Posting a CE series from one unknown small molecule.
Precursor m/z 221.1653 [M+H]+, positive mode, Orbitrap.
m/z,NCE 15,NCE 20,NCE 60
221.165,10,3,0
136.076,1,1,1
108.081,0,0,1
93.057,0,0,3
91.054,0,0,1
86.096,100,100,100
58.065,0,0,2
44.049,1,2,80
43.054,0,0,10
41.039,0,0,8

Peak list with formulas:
86.096 C5H12N+, 44.049 C2H6N+, 43.054 C3H7+
Anyone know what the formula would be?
C13H20N2O
What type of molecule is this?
Carboxylic acids and derivatives / Amino acids, peptides, and analogues
Propose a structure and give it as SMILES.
CCCNC(C)C(=O)Nc1ccccc1C
Proper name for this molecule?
prilocaine
